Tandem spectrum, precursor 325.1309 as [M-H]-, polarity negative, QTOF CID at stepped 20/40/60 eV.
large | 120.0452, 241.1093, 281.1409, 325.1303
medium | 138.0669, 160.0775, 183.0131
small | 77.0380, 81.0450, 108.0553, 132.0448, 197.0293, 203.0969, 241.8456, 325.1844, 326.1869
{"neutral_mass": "326.1379", "formula": "C17H18N4O3", "smiles": "O=C(O)c1cccc(C(=O)NCc2nnc(C3CC3)n2C2CC2)c1"}
